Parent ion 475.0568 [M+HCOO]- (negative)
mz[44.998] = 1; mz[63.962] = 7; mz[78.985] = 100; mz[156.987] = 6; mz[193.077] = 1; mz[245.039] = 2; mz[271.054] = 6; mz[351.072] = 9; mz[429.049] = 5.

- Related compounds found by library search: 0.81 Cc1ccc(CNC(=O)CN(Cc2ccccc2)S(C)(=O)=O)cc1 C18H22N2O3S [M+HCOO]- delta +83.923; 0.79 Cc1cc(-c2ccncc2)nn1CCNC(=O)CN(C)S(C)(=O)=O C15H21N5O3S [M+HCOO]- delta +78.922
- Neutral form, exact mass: 430.0588
- Formulas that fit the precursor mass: C18H20ClFN2O3S2 (-0.4 ppm), C14H17Cl2N8O2P (-0.7 ppm), C17H12F2N8S2 (-2.0 ppm), C12H16ClN10O2PS (-4.3 ppm); 170 CHNOPSFCl formulas within 5 ppm
- Give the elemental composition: C18H20ClFN2O3S2
- Which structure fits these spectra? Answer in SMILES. O=S(C)(=O)N(CC(=O)NCCSCc1cccc(Cl)c1)c1ccc(F)cc1
- MS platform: Orbitrap ID-X
- CE: 20% (normalized)
